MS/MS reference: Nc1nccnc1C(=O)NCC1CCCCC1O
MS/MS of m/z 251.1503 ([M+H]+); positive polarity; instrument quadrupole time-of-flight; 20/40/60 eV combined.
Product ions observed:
MZ 251.1512 INT 1.00 [C12H19N4O2+], MZ 233.1404 INT 0.18 [C12H17N4O+], MZ 151.0626 INT 0.18 [C6H7N4O+], MZ 140.0465 INT 0.03, MZ 139.0623 INT 0.20 [C5H7N4O+], MZ 122.0357 INT 0.27 [C5H4N3O+], MZ 112.1130 INT 0.02 [C7H14N+], MZ 96.0562 INT 0.04 [C4H6N3+], MZ 95.0861 INT 0.18 [C7H11+], MZ 94.0406 INT 0.48 [C4H4N3+]
Ion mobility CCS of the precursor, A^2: 163.8
